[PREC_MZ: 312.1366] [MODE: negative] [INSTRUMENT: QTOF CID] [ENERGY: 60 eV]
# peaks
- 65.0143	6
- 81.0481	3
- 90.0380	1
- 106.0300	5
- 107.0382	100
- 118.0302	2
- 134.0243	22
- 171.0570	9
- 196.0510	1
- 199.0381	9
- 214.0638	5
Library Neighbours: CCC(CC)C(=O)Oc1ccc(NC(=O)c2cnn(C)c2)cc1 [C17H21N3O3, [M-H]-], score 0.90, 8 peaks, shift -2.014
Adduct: [M-H]-
Neutral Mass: 313.1426
Candidate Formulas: C8H21FN7O3P (+3.6 ppm), C17H19N3O3 (+3.9 ppm), C15H16FN7 (-4.0 ppm), C12H25F2N3S2 (-6.1 ppm); 34 CHNOPSFCl formulas within 10 ppm
Formula: C17H19N3O3
Fragments: 171.0570 C10H7N2O-; 134.0243 C7H4NO2-; 107.0382 C6H5NO-
Rdbe: 10
Smiles: Cn1cc(C(=O)Nc2ccc(OC(=O)C3CCCC3)cc2)cn1
